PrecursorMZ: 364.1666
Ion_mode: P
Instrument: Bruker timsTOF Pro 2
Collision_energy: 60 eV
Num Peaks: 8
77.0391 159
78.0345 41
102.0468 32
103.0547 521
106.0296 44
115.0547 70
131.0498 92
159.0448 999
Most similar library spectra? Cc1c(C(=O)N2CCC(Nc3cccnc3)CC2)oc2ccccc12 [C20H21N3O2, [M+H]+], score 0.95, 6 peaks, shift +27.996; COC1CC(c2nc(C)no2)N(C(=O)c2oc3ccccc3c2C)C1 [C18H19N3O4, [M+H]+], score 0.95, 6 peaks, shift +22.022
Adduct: [M+H]+
From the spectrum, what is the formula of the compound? C21H21N3O3
What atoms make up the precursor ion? C21H22N3O3+
What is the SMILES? Cc1c(C(=O)N2CCC(NC(=O)c3cccnc3)CC2)oc2ccccc12
